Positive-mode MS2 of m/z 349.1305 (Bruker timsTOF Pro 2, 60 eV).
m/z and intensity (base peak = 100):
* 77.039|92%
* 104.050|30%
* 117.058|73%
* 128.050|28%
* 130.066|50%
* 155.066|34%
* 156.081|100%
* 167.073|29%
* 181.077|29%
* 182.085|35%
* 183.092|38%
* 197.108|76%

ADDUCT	[M+H]+
FORMULA	C19H16N4O3
SMILES	O=c1oc(-c2ccco2)nn1Cc1nn(-c2ccccc2)c2c1CCC2
